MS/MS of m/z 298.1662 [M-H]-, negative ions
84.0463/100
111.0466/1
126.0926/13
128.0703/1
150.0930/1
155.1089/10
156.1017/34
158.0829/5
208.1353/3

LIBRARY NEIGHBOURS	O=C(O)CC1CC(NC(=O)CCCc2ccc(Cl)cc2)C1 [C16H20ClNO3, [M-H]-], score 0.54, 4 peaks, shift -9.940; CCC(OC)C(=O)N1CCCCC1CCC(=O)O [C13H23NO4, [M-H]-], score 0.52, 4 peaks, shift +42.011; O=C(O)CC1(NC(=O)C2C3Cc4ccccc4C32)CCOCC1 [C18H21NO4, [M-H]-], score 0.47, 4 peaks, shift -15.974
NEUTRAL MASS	299.1733
FORMULA	C15H25NO5
PRECURSOR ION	C15H24NO5-
SMILES	CC(C)C1OCCC1C(=O)NC1(CC(=O)O)CCOCC1
NAME	2-{4-[2-(propan-2-yl)oxolane-3-amido]oxan-4-yl}acetic acid
INSTRUMENT	Bruker timsTOF Pro 2
COLLISION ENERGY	60 eV
CCS	174.0
